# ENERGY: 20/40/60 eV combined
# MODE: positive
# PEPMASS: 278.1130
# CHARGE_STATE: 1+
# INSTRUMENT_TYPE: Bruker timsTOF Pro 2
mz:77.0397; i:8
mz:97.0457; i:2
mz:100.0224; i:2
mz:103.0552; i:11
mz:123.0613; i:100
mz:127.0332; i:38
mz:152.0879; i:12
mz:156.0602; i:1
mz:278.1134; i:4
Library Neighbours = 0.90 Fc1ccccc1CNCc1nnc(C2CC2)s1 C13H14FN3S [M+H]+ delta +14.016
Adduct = [M+H]+
Formula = C14H16FN3S
Smiles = Cc1ccc(CNCc2nnc(C3CC3)s2)cc1F
